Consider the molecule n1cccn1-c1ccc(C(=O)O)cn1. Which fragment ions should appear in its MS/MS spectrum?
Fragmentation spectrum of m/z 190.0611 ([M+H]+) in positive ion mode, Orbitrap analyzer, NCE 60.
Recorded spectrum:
INTENSE [> 30 %]: m/z 51.023 78.033 117.057
MODERATE [5–30 %]: m/z 89.038 90.046 91.054 93.044 95.012 112.039 116.049 134.060
